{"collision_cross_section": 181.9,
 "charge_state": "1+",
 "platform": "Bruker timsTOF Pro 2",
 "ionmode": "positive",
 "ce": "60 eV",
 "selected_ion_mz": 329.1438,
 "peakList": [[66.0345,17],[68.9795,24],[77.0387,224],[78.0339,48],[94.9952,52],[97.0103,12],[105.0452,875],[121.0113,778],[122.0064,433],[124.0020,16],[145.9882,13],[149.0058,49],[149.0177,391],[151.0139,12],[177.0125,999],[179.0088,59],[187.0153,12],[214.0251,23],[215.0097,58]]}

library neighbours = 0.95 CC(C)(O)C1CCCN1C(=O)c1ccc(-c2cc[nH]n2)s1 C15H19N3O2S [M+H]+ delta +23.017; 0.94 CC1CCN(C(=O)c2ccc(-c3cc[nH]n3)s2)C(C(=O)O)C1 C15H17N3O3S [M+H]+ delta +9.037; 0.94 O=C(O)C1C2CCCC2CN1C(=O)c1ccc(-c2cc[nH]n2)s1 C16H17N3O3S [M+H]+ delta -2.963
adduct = [M+H]+
candidate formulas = C13H23ClF2N2O3 (0.0 ppm), C17H20N4OS (+2.3 ppm), C9H24N6O3S2 (+4.2 ppm), C11H23Cl2FN6 (+6.1 ppm), C17H17FN4O2 (+9.0 ppm); 49 CHNOPSFCl formulas within 10 ppm
formula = C17H20N4OS
precursor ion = C17H21N4OS+
smiles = C#CC(C)(C)N1CCN(C(=O)c2ccc(-c3cc[nH]n3)s2)CC1
